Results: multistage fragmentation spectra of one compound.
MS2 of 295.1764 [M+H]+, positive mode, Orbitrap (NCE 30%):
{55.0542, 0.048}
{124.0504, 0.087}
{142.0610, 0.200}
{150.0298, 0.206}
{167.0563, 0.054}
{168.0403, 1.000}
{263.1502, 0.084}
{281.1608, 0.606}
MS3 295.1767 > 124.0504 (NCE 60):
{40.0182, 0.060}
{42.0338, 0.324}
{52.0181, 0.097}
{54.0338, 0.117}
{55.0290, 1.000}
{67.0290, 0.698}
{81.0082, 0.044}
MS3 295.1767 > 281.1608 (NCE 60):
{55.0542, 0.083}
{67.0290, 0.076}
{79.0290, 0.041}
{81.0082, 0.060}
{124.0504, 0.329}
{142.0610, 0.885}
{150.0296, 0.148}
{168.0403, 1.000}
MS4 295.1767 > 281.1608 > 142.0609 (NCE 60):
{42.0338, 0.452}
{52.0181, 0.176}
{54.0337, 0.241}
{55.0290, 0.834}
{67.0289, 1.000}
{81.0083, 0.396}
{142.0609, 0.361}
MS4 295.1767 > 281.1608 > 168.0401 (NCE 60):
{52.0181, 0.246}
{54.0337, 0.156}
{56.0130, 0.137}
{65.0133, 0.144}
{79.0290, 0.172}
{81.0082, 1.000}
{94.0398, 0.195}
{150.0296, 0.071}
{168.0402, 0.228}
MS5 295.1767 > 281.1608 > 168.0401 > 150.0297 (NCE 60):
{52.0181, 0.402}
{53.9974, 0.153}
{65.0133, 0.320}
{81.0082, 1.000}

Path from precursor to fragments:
C14H23N4O3+ -(C9H17NO2)-> C5H6N3O+
C14H23N4O3+ -(CH2)-> C13H21N4O3+ -(C8H13NO)-> C5H8N3O2+
C14H23N4O3+ -(CH2)-> C13H21N4O3+ -(C7H15N)-> C6H6N3O3+ -(H2O)-> C6H4N3O2+
{"formula": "C14H22N4O3", "smiles": "c1(NC(=O)NCC2(C(C)C)CC2)cc(C(=O)OC)nn1C"}
